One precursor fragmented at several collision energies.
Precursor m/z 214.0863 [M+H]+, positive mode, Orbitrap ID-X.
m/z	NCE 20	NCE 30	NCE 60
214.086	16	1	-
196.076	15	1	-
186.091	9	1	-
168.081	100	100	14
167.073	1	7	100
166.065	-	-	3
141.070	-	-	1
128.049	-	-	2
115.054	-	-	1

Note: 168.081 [C12H10N+] is the top peak at low CE, replaced by 167.073 [C12H9N+] once the energy is high.
1. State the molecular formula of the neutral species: C13H11NO2
2. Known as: 3-Cyclopropylquinoline-2-carboxylic acid
3. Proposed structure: O=C(O)c1nc2ccccc2cc1C1CC1
